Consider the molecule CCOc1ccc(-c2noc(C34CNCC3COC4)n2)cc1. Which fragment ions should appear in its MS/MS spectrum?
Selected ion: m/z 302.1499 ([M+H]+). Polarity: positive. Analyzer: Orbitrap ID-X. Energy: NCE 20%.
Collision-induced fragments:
| m/z | rel. int. |
|---|---|
| 140.071 | 999 |
| 302.150 | 322 |
| 112.076 | 225 |
| 111.044 | 213 |
| 158.081 | 190 |
| 83.049 | 113 |
